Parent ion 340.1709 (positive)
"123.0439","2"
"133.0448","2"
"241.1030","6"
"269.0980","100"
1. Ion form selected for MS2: [M+H]+
2. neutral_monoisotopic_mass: 339.1635
3. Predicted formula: C21H22FNO2
4. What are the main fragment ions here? 269.0980 C17H14FO2+, 241.1030 C16H14FO+
5. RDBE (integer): 11
6. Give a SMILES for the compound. COc1ccc2c(c1)C(c1ccc(F)cc1)=C(CN1CCCC1)CO2
7. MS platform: Orbitrap ID-X
8. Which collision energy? NCE 20
